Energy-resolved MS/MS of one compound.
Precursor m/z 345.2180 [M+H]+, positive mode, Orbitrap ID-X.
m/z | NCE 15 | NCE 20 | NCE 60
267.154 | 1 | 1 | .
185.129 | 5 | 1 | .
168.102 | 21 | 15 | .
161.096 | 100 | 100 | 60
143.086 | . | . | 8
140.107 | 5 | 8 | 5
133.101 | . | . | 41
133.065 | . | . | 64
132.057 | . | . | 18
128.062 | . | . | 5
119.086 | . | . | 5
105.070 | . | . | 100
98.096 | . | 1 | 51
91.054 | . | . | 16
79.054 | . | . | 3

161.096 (C11H13O+) dominates at low energy and 105.070 (C8H9+) at high energy.
{"formula": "C20H28N2O3", "smiles": "CCc1cccc2c1OCCC2NC(=O)C1(NC(C)=O)CCCCC1", "name": "1-acetamido-N-(8-ethyl-3,4-dihydro-2H-1-benzopyran-4-yl)cyclohexane-1-carboxamide"}
